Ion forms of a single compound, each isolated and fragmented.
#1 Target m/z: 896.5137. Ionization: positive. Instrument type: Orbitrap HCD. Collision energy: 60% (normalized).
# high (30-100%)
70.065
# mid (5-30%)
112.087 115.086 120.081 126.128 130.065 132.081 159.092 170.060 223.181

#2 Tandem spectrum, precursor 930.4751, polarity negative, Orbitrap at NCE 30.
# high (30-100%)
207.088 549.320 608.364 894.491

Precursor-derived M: 895.5064 from 896.5137 as [M+H]+; 895.5057 from 930.4751 as [M+Cl]-.
1. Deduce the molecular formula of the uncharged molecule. C47H65N11O7
2. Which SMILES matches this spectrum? CC(=O)NC(Cc1ccccc1)C(=O)NC1CCCNC(=O)C(CCCN=C(N)N)NC(=O)C(Cc2c[nH]c3ccccc23)NC(=O)C(CC2CCCCC2)NC(=O)C2CCCN2C1=O
3. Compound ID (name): PMX-53
